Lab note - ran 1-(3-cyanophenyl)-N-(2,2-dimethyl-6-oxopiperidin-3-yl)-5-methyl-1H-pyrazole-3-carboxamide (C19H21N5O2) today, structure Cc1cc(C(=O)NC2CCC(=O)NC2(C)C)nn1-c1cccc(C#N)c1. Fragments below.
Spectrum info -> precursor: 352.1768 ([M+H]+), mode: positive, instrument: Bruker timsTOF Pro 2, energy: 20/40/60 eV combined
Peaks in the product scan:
**SHORT** 114.0346,98.0969
**MEDIUM** 352.1779,167.0479,227.0933,84.0808,155.0612,141.0449
**TALL** 210.0668,126.0920,334.1671
